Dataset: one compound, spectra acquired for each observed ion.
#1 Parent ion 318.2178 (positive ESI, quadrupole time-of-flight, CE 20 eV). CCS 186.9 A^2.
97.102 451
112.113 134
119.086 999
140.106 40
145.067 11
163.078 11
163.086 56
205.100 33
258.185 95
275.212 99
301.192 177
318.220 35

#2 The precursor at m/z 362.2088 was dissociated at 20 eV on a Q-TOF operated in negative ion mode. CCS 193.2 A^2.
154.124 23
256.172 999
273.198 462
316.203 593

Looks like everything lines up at 317.2105 from 318.2178 as [M+H]+; 317.2106 from 362.2088 as [M+HCOO]- neutral.
Formula: C18H27N3O2
Fragments: from the [M+H]+ precursor, 301.192 C18H25N2O2+; 275.212 C17H27N2O+; 119.086 C9H11+; 112.113 C7H14N+; 97.102 C7H13+
Smiles: Cc1cccc(C(CC(=O)NC2CCCCCC2)NC(N)=O)c1
Name: 3-(carbamoylamino)-N-cycloheptyl-3-(3-methylphenyl)propanamide
